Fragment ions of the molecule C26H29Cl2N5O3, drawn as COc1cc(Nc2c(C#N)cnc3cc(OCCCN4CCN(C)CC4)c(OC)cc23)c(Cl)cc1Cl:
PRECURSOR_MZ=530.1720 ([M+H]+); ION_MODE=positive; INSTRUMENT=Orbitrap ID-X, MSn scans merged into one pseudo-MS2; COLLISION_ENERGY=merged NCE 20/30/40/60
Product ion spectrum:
Medium, 5-30% | 42.0338 [C2H4N+]; 98.0837 [C5H10N2+]
Tall, >30% | 70.0650 [C4H8N+]; 113.1073 [C6H13N2+]; 141.1387 [C8H17N2+]
